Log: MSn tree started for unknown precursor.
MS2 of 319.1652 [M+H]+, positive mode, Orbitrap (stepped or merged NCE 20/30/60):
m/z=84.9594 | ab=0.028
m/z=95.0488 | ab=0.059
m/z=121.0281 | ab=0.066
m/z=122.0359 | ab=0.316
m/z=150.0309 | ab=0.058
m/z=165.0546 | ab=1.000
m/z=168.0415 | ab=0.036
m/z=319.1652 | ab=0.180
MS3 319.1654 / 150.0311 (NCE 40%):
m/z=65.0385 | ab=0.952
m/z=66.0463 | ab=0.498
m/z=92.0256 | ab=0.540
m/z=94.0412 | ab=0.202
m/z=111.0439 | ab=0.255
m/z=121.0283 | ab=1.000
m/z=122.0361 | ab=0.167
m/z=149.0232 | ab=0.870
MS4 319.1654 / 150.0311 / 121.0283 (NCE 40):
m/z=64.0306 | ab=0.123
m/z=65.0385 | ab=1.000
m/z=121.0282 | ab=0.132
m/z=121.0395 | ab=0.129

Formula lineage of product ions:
C17H23N2O4+, minus C9H17N2O gives C8H6O3+, minus CHO gives C7H5O2+
FORMULA	C17H22N2O4
SMILES	COc1cccc(C(=O)N2CCC3(CC2)CNC(=O)C3)c1OC
